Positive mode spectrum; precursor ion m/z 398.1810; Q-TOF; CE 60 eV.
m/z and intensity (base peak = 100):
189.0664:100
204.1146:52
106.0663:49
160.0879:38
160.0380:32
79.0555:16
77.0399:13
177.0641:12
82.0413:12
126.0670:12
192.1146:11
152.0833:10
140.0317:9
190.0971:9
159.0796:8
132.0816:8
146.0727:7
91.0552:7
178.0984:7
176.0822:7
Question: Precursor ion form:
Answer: [M+H]+
Question: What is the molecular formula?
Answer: C18H22F3N5O2
Question: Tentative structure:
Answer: Cc1cc(C(F)(F)F)cc(NCC2CC(c3nnc4n3CCOC4)CC2O)n1
